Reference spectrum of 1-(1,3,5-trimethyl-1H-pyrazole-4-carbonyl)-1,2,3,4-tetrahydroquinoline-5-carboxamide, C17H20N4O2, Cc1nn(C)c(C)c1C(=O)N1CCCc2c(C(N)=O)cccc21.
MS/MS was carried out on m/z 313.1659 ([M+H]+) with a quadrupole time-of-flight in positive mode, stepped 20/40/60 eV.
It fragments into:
137.072,100 = C7H9N2O+
313.167,45 = C17H21N4O2+
203.082,19 = C11H11N2O2+
175.051,11 = C9H7N2O2+
157.040,6 = C9H5N2O+
130.066,6 = C9H8N+
186.056,5 = C11H8NO2+
158.058,5
160.076,3 = C10H10NO+
115.055,3 = C9H7+
132.045,3 = C8H6NO+
142.066,3 = C10H8N+
